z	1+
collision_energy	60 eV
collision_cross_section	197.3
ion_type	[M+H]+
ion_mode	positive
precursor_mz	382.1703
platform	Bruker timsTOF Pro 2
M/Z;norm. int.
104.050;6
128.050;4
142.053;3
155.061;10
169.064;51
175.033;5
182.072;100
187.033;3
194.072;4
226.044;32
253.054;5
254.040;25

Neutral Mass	381.1623
Formula	C20H23N5OS
Precursor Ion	C20H24N5OS+
Fragments	254.040 C13H8N3OS+; 253.054 C13H9N4S+; 226.044 C12H8N3S+
Rdbe	12
Smiles	CC1CN(C(=O)c2csc(-c3cnn(-c4ccccc4)c3)n2)C(C)CN1C
Name	1,2,5-trimethyl-4-[2-(1-phenyl-1H-pyrazol-4-yl)-1,3-thiazole-4-carbonyl]piperazine
